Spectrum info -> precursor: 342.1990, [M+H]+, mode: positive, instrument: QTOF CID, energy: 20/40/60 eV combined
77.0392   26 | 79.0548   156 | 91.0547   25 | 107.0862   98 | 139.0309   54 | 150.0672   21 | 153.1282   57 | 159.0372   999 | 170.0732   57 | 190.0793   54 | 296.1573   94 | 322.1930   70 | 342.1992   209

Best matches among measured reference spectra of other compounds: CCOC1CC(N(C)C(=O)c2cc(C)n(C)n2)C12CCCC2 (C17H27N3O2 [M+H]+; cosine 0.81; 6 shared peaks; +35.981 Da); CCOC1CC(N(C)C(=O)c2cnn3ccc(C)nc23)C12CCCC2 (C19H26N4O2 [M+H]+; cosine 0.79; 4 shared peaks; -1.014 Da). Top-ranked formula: C17H25F2N3O2. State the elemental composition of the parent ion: C17H26F2N3O2+. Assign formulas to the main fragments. 322.1930 C17H25FN3O2+, 296.1573 C15H20F2N3O+, 190.0793 C7H10F2N3O+, 159.0372 C6H5F2N2O+, 153.1282 C10H17O+. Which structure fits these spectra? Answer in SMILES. CCOC1CC(N(C)C(=O)c2cnn(C)c2C(F)F)C12CCCC2.
